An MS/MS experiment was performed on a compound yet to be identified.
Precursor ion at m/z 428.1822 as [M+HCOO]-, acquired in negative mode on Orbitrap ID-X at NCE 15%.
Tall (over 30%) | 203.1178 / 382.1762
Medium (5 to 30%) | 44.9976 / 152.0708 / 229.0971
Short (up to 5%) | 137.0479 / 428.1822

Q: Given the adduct [M+HCOO]-, what is the neutral mass? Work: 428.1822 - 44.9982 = 383.1840 Da.
Taking C21H25N3O4 from the 34 candidates at 5 ppm (-1.3 ppm error, RDBE 11).
Fragment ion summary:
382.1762 C21H24N3O4-, loss of formic acid from the adduct (CH2O2)
229.0971 C13H13N2O2-, loss of C9H13NO4
203.1178 C12H15N2O-, loss of C10H11NO5
152.0708 C8H10NO2-, loss of C14H16N2O4
For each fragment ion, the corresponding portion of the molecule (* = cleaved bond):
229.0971 *C(=O)NCC1CC(=O)N(c2ccc(C)cc2)C1
203.1178 *NCC1CC(=O)N(c2ccc(C)cc2)C1
152.0708 *Nc1ccc(OC)c(OC)c1
Structure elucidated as COc1ccc(NC(=O)NCC2CC(=O)N(c3ccc(C)cc3)C2)cc1OC; its formula is C21H25N3O4.
